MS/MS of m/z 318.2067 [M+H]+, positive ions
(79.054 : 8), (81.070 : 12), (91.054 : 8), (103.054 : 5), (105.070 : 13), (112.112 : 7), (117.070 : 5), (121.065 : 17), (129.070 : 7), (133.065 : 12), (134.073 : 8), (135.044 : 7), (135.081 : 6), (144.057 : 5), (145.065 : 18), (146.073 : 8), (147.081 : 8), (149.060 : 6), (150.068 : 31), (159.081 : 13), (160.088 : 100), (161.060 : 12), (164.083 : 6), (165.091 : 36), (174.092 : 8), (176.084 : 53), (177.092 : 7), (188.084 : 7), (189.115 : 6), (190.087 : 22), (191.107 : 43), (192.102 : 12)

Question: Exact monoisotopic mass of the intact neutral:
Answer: 317.1991
Question: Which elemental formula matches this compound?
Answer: C19H27NO3
Question: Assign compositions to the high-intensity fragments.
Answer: 191.107 C12H15O2+; 176.084 C11H12O2+; 165.091 C10H13O2+; 160.088 C11H12O+; 150.068 C9H10O2+
Question: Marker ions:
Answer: 121.065 = methoxybenzyl
Question: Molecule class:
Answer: Organoheterocyclic compounds > Tetrahydroisoquinolines
Question: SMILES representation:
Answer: COc1cc2c(cc1OC)C1CC(=O)C(CC(C)C)CN1CC2
Question: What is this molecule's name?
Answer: Tetrabenazine
Question: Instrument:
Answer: Orbitrap ID-X
Question: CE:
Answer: 60% (normalized)
